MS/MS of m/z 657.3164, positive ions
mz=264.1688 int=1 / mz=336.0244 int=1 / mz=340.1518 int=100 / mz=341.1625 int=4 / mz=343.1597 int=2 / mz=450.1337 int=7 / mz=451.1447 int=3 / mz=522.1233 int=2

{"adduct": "[2M+Na]+", "neutral_mass": "317.1627", "formula": "C18H23NO4", "fragments": "340.1518 C18H23NNaO4+", "smiles": "CC(NC(=O)COC(=O)c1ccccc1O)C1CC2CCC1C2", "instrument": "Bruker timsTOF Pro 2", "collision_energy": "20 eV", "ccs": "251.6"}
